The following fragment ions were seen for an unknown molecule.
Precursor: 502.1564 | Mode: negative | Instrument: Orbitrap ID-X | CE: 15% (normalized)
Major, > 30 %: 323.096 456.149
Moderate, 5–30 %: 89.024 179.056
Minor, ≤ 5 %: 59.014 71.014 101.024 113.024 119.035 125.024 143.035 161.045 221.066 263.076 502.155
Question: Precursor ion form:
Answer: [M+HCOO]-
Question: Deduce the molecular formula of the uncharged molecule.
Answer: C20H27NO11
Question: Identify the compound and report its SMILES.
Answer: N#CC(OC1OC(COC2OC(CO)C(O)C(O)C2O)C(O)C(O)C1O)c1ccccc1
Question: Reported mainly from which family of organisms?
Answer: Rosaceae
